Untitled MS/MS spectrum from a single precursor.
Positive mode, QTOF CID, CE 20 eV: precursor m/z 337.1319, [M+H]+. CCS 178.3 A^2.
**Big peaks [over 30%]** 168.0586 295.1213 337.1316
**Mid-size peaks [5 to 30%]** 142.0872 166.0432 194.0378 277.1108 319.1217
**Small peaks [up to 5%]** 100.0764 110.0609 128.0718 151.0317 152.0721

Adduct [M+H]+ -> M = 337.1319 - 1.0073 = 336.1246 Da
Mass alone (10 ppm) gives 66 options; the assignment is C17H21ClN2O3, error +1.6 ppm, RDBE 8.
Key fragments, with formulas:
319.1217 C17H20ClN2O2+, loss of water (H2O)
295.1213 C15H20ClN2O2+, loss of ketene (C2H2O)
277.1108 C15H18ClN2O+, loss of C2H4O2
194.0378 C10H9ClNO+, loss of C7H13NO2
168.0586 C9H11ClN+, loss of C8H11NO3
166.0432 C9H9ClN+, loss of C8H13NO3
142.0872 C7H12NO2+, loss of C10H10ClNO
Structural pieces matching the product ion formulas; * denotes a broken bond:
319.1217 *C1(C(=O)N2CCc3cc(Cl)ccc3C2)CCCN(C(C)=O)C1
295.1213 *N1CCCC(O)(C(=O)N2CCc3cc(Cl)ccc3C2)C1
277.1108 *N1CCCC(*)(C(=O)N2CCc3cc(Cl)ccc3C2)C1
194.0378 *C(=O)N1CCc2cc(Cl)ccc2C1
Answer: C17H21ClN2O3, CC(=O)N1CCCC(O)(C(=O)N2CCc3cc(Cl)ccc3C2)C1
